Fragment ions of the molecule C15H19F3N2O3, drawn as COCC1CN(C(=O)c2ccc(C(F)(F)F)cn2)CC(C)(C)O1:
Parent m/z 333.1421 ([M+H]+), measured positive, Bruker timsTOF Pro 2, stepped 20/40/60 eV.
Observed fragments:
146.022 999 C6H3F3N+
333.143 613 C15H20F3N2O3+
315.132 299 C15H18F3N2O2+
261.085 274 C11H12F3N2O2+
174.017 200 C7H3F3NO+
84.082 139 C5H10N+
301.117 131 C14H16F3N2O2+
71.050 117 C4H7O+
229.059 113 C10H8F3N2O+
126.016 103
142.123 98 C8H16NO+
164.032 89
203.043 81 C8H6F3N2O+
257.091 77 C12H12F3N2O+
110.097 45 C7H12N+
